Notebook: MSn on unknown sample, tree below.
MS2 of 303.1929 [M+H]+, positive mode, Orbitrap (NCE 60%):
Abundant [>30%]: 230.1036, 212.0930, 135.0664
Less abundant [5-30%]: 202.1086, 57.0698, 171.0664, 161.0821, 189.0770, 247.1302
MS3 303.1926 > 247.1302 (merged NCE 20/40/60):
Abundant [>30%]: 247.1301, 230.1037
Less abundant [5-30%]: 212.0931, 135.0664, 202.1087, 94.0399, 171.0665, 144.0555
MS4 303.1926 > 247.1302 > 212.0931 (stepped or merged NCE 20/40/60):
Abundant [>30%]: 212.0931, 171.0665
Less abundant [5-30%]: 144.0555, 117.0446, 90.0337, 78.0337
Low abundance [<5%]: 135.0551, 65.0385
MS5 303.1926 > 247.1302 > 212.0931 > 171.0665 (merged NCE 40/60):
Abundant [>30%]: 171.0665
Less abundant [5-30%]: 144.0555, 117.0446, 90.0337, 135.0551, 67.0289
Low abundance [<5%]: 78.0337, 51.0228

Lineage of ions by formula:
C15H23N6O+ -(C4H8)-> C11H15N6O+ -(H5NO)-> C11H10N5+ -(C2H3N)-> C9H7N4+
Q: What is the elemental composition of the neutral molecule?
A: C15H22N6O
Q: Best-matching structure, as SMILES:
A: O=C(NC(C)(C)C)C1CCN(c2nccn3c(C)nnc23)C1
